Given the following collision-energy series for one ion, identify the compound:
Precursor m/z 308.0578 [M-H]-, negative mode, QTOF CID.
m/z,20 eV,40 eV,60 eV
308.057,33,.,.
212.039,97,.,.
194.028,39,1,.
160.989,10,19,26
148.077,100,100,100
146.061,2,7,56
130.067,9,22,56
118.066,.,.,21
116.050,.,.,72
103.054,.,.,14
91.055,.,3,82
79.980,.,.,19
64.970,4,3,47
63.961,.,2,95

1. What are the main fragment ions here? 212.039 C9H10NO3S-, 194.028 C9H8NO2S-, 160.989 C3H4F3O2S-, 148.077 C9H10NO-, 146.061 C9H8NO-, 130.067 C9H8N-, 118.066 C8H8N-, 116.050 C8H6N-
2. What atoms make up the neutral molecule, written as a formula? C12H14F3NO3S
3. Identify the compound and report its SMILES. O=S(=O)(CCC(F)(F)F)NC1c2ccccc2CC1O
